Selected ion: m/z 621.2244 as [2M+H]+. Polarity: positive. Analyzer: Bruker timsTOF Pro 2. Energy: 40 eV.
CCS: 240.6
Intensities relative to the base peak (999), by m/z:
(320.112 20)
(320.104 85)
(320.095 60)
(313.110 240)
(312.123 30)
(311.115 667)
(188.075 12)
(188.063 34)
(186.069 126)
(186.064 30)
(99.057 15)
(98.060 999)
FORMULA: C15H19ClN2O3
FRAGMENTS: 311.115 C15H20ClN2O3+; 186.069 C9H13ClNO+; 98.060 C5H8NO+
SMILES: CC(C)Oc1ccc(NC(=O)C2CCCC(=O)N2)c(Cl)c1
